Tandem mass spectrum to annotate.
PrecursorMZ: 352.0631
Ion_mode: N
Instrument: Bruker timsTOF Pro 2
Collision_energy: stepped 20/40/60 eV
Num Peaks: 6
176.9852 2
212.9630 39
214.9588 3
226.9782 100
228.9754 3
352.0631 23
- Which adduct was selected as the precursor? [M-H]-
- Formula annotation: C16H17Cl2N3O2
- Annotation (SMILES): O=C(Cn1cnc2c(Cl)cc(Cl)cc2c1=O)NC1CCCCC1
